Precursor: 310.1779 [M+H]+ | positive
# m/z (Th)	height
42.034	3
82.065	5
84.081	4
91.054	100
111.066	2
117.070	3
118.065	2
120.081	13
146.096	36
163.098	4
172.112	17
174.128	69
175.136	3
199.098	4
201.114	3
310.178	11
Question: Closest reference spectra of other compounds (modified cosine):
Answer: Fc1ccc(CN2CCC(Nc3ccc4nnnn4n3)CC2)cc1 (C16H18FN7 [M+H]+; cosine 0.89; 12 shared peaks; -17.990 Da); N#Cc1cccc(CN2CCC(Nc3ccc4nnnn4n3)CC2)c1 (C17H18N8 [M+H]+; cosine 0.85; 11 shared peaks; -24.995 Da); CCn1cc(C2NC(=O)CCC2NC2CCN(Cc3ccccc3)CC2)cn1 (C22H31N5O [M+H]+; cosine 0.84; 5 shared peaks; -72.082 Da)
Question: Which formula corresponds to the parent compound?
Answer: C16H19N7
Question: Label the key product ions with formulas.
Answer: 174.128 C12H16N+; 146.096 C10H12N+; 91.054 C7H7+
Question: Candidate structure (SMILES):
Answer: c1ccc(CN2CCC(Nc3ccc4nnnn4n3)CC2)cc1
Question: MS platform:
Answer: Orbitrap ID-X
Question: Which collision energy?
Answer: 20% (normalized)
